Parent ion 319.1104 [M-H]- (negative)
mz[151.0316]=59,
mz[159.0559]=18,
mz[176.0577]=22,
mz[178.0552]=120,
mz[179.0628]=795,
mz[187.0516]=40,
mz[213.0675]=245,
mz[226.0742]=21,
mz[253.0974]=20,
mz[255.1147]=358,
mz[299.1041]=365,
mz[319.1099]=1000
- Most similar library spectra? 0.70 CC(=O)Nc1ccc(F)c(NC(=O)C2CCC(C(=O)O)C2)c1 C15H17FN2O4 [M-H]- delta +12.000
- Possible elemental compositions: C16H17FN2O4 (+1.4 ppm), C9H14F6N6 (-2.3 ppm), C11H21ClN6OS (-2.9 ppm), C10H22ClFN2O6 (+8.2 ppm); 58 CHNOPSFCl formulas within 10 ppm
- Proposed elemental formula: C16H17FN2O4
- Assigned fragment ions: 299.1041 C16H15N2O4-; 213.0675 C12H9N2O2-; 187.0516 C10H7N2O2-; 179.0628 C9H8FN2O-; 178.0552 C9H7FN2O-; 151.0316 C7H4FN2O-
- SMILES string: c1c(F)c(NC(=O)C2CCC(C(=O)O)C2)cc2c1NC(=O)CC2
- Which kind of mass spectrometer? Bruker timsTOF Pro 2
- Energy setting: stepped 20/40/60 eV
- CCS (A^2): 180.0
